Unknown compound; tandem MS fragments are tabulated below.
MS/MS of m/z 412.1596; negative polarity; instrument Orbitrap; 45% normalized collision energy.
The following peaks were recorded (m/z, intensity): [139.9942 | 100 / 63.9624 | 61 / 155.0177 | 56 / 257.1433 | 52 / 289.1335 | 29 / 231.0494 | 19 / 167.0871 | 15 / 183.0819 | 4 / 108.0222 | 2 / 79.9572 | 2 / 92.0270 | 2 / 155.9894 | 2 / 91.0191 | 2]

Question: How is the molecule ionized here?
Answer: [M-H]-
Question: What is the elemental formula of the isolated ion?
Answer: C23H26NO4S-
Question: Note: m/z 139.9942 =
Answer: C6H4O2S-
Question: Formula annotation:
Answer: C23H27NO4S
Question: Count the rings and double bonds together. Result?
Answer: 11
Question: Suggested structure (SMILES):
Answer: CC1(CNC(=O)c2cccc(S(=O)(=O)Cc3ccccc3)c2)CCOC1C1CC1
